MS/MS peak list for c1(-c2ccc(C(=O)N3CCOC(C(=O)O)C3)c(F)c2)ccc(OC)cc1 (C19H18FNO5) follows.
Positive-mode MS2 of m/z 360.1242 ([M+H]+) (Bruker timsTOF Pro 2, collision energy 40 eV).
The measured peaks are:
170.054/27[C12H7F+]  186.048/90[C12H7FO+]  201.072/133[C13H10FO+]
214.043/39[C13H7FO2+]  229.066/999[C14H10FO2+]
CCS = 185.0
